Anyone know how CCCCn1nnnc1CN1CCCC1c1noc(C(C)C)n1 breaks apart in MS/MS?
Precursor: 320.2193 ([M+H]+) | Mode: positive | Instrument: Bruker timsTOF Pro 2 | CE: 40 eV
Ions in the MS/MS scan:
{"mz": [70.0656,82.0657,124.0875,194.1296], "int": [13,5,11,100]}
CCS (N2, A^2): 178.6
